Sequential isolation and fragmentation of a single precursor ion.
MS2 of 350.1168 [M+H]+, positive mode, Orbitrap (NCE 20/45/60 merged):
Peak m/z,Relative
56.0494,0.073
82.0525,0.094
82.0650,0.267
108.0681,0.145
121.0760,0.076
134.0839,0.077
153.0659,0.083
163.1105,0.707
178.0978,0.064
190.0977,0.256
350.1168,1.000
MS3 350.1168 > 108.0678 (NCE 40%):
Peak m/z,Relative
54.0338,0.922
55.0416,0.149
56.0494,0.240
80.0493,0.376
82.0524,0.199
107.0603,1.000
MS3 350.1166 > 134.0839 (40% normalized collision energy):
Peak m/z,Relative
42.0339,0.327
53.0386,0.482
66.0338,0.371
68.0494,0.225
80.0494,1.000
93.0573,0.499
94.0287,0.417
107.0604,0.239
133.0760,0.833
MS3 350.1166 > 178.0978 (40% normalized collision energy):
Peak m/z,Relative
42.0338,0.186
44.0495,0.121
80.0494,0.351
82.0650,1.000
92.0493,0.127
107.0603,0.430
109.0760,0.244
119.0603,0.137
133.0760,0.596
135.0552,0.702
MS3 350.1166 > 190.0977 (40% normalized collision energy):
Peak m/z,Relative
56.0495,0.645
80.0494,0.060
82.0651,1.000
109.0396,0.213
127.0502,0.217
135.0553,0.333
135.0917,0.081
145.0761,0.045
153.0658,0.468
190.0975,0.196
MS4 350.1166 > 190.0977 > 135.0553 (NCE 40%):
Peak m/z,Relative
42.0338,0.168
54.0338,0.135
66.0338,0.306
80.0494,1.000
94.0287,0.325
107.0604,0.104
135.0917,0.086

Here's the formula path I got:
C16H20N3O4S+ -(C10H12NO4S)-> C6H8N2+
C16H20N3O4S+ -(C8H10NO4S)-> C8H10N2+
C16H20N3O4S+ -(C7H8O3S)-> C9H12N3O+
C16H20N3O4S+ -(C6H8O3S)-> C10H12N3O+ -(C3H5N)-> C7H7N2O+
{"formula": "C16H19N3O4S", "smiles": "Cc1[nH]c(C2CCN(S(=O)(=O)c3ccccc3)CC2)nc1C(=O)O"}
